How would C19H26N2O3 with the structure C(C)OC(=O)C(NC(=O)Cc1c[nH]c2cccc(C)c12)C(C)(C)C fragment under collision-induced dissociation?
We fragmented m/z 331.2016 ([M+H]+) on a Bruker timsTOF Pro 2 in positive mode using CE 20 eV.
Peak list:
(257.166 100) <C16H21N2O+>;(144.082 42) <C10H10N+>;(86.097 29) <C5H12N+>;(160.134 13) <C8H18NO2+>;(331.202 8) <C19H27N2O3+>;(285.160 8) <C17H21N2O2+>
